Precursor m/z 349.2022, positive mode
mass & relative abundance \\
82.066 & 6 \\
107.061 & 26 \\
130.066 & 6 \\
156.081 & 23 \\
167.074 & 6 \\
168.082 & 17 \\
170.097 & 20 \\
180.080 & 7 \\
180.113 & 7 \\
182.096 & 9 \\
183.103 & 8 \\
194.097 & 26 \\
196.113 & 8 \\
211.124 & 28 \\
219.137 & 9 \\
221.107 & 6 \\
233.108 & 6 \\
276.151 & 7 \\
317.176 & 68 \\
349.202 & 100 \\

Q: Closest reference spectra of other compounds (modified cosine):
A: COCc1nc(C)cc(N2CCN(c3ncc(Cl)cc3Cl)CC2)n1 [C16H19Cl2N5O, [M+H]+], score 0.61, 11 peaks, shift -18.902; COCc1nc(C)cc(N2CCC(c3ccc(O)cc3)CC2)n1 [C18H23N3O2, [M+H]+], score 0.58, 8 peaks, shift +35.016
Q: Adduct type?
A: [M+H]+
Q: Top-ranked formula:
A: C21H24N4O
Q: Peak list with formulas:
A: 317.176 C20H21N4+, 211.124 C14H15N2+, 107.061 C6H7N2+
Q: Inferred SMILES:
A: COCc1nc(C)cc(N2CCC(c3ccnc4ccccc34)CC2)n1
Q: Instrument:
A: Bruker timsTOF Pro 2
Q: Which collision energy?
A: 40 eV
Q: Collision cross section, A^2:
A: 195.6
